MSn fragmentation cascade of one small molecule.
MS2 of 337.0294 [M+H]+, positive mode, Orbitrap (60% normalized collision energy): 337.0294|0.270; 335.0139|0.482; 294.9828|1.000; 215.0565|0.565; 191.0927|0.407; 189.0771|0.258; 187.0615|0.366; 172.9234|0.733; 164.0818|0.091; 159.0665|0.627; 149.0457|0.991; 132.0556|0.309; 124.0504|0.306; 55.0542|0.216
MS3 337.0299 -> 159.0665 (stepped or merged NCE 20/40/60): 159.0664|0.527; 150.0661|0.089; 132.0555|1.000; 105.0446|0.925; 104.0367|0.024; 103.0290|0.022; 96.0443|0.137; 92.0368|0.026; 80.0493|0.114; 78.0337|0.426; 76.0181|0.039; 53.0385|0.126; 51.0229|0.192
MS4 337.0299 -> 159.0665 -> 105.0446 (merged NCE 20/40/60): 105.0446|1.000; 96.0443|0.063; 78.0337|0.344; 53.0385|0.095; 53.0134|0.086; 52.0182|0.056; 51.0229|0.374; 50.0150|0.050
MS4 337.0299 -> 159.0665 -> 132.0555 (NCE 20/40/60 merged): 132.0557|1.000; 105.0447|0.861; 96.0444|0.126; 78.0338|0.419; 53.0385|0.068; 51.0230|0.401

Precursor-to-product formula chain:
C13H14BrN4O2+ -(C5H7BrO2)-> C8H7N4+ -(C2H2N2)-> C6H5N2+
C13H14BrN4O2+ -(C5H7BrO2)-> C8H7N4+ -(CHN)-> C7H6N3+
Top-ranked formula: C13H13BrN4O2. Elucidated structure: O=C(Nc1cnc(N2CCCC2)nc1)c1ccc(Br)o1.
